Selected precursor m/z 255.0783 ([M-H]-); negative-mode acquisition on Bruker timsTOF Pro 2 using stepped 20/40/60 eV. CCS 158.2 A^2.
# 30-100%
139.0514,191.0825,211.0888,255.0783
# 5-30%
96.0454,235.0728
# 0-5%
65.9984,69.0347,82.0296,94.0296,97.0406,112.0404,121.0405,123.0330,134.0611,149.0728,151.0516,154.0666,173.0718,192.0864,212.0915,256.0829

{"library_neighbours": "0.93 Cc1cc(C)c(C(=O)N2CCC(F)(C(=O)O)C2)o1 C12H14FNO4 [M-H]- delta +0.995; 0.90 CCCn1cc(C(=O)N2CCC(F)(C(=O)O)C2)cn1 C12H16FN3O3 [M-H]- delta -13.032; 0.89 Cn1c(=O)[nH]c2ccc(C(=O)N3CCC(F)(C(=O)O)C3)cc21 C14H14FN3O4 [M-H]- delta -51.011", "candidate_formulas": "C11H13FN2O4 (-1.4 ppm), C12H17O4P (-3.4 ppm), C12H14F2N2S (+3.9 ppm), C14H15ClF2 (+9.9 ppm); 26 CHNOPSFCl formulas within 10 ppm", "formula": "C11H13FN2O4", "fragments": "235.0728 C11H11N2O4-, 211.0888 C10H12FN2O2-, 191.0825 C10H11N2O2-, 139.0514 C6H7N2O2-, 96.0454 C5H6NO-", "smiles": "Cc1noc(C)c1C(=O)N1CCC(F)(C(=O)O)C1"}
